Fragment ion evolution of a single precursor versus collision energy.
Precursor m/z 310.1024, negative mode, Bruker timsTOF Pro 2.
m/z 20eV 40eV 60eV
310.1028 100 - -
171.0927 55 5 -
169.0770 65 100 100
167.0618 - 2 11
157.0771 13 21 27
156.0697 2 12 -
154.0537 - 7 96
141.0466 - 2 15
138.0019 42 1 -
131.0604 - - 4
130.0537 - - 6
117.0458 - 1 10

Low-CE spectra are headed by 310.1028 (C17H16N3OS-); high-CE spectra are headed by 169.0770 (C11H9N2-).
{"adduct": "[M-H]-", "formula": "C17H17N3OS", "smiles": "O=C(Cn1c(C2CC2)nc2ccccc21)NCc1ccsc1"}
